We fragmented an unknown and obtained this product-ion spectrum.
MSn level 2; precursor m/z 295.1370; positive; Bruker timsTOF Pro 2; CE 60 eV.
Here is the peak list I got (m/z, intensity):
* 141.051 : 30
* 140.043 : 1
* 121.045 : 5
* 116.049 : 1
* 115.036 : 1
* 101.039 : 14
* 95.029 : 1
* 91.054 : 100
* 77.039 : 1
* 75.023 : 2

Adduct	[M+H]+
Formula	C14H16F2N4O
Smiles	CCCc1nc(C(N)=O)nn1Cc1ccc(C(F)F)cc1
